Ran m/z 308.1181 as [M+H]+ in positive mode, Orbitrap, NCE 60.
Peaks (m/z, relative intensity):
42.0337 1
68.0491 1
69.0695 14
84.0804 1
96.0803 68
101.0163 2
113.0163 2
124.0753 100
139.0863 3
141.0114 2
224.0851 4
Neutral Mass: 307.1103
Formula: C13H17N5O2S
Rdbe: 8
Groups: amide, tertiary amine, piperidine, thiazole
Smiles: Cc1noc(C2CCCCN2CC(=O)Nc2nccs2)n1
